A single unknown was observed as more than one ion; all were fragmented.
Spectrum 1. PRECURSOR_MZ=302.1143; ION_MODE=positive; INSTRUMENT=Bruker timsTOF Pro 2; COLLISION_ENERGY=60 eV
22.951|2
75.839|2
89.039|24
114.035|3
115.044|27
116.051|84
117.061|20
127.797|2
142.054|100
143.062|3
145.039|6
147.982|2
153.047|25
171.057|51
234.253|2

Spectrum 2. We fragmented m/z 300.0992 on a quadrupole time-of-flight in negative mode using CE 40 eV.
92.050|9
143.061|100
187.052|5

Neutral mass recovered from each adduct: 301.1070 from 302.1143 as [M+H]+, 301.1065 from 300.0992 as [M-H]-.
What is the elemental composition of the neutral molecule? C15H15N3O4. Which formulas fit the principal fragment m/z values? from the [M-H]- precursor, 143.061 C9H7N2-. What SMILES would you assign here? O=C(O)C1COCCN1C(=O)c1ccn(-c2ccccc2)n1.
